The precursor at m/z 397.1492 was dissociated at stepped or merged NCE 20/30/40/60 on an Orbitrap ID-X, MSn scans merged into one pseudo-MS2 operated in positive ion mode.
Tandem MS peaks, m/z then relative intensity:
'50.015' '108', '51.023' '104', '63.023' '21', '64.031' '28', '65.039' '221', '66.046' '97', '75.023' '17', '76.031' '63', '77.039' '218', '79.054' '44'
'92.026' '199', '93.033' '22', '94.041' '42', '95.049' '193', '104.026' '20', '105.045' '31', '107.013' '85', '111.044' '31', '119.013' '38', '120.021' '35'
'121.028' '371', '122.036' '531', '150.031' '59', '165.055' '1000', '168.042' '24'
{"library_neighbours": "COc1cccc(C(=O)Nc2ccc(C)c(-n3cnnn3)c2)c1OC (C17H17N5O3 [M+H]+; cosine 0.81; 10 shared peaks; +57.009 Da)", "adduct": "[M+H]+", "formula": "C18H19F3N4O3", "diagnostic_ions": "77.039 = phenyl", "groups": "amide; methoxy; benzene ring; piperazine; trifluoromethyl", "smiles": "COc1cccc(C(=O)N2CCN(c3ccc(C(F)(F)F)nn3)CC2)c1OC"}
